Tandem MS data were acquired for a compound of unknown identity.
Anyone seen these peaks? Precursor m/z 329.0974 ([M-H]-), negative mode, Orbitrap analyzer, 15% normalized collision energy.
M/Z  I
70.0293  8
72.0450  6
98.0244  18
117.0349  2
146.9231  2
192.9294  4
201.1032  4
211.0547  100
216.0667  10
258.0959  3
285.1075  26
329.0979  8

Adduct [M-H]- -> M = 329.0974 + 1.0073 = 330.1047 Da
Of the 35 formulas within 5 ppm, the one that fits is C17H18N2O3S (+2.6 ppm, RDBE 10).
Product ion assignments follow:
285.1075 C16H17N2OS-, loss of CO2
216.0667 C12H10NO3-, loss of C5H7NS
211.0547 C9H11N2O2S-, loss of C8H6O
201.1032 C12H13N2O-, loss of C5H4O2S
98.0244 C4H4NO2-, loss of C13H13NOS
72.0450 C3H6NO-, loss of C14H11NO2S
Compound: CC(O)(CNC(=O)NCc1cccs1)c1cc2ccccc2o1; Formula: C17H18N2O3S
